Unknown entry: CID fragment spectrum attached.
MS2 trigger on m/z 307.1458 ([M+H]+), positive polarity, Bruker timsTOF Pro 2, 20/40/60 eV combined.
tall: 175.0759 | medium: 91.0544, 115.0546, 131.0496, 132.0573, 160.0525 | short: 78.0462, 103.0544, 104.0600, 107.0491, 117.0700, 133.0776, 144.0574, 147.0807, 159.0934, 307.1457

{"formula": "C16H19FN2O3", "smiles": "COc1cccc2cc(C(C)NC(=O)C3(F)CCNC3)oc12", "name": "3-fluoro-N-[1-(7-methoxy-1-benzofuran-2-yl)ethyl]pyrrolidine-3-carboxamide"}
